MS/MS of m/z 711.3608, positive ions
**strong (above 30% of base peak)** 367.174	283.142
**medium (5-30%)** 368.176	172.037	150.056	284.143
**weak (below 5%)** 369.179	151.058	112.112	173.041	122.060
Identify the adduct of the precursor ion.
[2M+Na]+
What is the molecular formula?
C18H24N4O3
Give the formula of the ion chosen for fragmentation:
C36H48N8NaO6+
Main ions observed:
367.174 C18H24N4NaO3+; 283.142 C15H20N2NaO2+; 172.037 C8H7NNaO2+; 150.056 C8H8NO2+
Annotated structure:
o1nc(C2(NC(=O)Cn3cccc(C)c3=O)CCCCCC2)nc1C
Which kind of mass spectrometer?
Bruker timsTOF Pro 2
CE:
60 eV
CCS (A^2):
260.8
